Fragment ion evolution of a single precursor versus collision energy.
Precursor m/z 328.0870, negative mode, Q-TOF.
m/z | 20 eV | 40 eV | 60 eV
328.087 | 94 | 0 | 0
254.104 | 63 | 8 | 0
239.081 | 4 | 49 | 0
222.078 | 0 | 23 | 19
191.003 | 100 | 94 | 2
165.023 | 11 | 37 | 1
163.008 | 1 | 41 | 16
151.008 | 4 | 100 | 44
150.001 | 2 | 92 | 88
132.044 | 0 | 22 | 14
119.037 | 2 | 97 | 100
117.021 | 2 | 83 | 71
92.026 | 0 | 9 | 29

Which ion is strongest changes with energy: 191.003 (C7H3N4OS-) at the low end, 119.037 (C5H3N4-) at the high end.
adduct: [M-H]-
fragments: 191.003 C7H3N4OS-; 165.023 C6H5N4S-; 163.008 C6H3N4S-; 151.008 C5H3N4S-; 132.044 C8H6NO-; 119.037 C5H3N4-; 117.021 C5HN4-
formula: C15H15N5O2S
smiles: n1cnc(SCC(=O)Nc2cc(C)ccc2OC)c2nc[nH]c12
name: N-(2-methoxy-5-methylphenyl)-2-(9H-purin-6-ylsulfanyl)acetamide
